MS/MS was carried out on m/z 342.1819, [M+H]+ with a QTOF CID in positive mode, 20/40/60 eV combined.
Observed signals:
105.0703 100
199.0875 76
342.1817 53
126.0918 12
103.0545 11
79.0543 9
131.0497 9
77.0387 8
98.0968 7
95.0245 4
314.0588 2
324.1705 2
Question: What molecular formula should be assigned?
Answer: C19H23N3O3
Question: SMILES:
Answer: CC1CCC(C(=O)O)CN1C(=O)c1ccn(CCc2ccccc2)n1
